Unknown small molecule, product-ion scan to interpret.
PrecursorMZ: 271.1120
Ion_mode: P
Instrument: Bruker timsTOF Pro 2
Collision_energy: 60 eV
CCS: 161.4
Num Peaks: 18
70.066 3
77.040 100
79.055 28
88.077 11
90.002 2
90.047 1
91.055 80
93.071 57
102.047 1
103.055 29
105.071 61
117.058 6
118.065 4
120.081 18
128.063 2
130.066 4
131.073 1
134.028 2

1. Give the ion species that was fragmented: [M+H]+
2. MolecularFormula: C12H18N2O3S
3. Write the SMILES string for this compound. NCc1ccccc1CS(=O)(=O)N1CCOCC1
